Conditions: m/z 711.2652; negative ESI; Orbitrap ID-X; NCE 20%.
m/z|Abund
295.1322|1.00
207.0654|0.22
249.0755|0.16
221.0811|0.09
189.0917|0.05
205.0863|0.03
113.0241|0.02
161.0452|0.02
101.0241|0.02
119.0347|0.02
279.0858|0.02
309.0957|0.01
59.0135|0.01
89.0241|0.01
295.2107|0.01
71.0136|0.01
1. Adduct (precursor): [M+HCOO]-
2. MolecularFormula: C36H42O12
3. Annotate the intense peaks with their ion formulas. 295.1322 C19H19O3-; 249.0755 C13H13O5-; 207.0654 C11H11O4-
4. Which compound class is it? Diarylheptanoids / Linear diarylheptanoids
5. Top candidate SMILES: COc1ccc(C=CC(=O)OCC2OC(OC(CCc3ccc(O)cc3)CC(=O)CCc3ccc(O)cc3)C(O)C(O)C2O)cc1OC
